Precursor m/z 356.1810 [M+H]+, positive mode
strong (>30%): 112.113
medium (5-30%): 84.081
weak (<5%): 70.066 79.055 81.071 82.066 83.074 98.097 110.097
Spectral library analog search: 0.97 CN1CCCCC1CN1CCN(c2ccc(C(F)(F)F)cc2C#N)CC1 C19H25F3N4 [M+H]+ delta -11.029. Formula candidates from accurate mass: C14H27F2N3O3S (-1.1 ppm), C10H26N7O5P (+1.2 ppm), C17H26FN3O2S (+2.1 ppm), C13H26FN3O7 (-4.9 ppm), C11H25N5O8 (+9.6 ppm); 47 CHNOPSFCl formulas within 10 ppm. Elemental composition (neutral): C17H26FN3O2S. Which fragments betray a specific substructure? 84.081 = tetrahydropyridinium (piperidine type). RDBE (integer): 6. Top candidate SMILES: C1CN(S(=O)(=O)c2ccccc2F)CCN1CC1CCCCN1C. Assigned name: 1-(2-fluorobenzenesulfonyl)-4-[(1-methylpiperidin-2-yl)methyl]piperazine. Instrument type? Bruker timsTOF Pro 2. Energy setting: 60 eV. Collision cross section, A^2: 175.6.
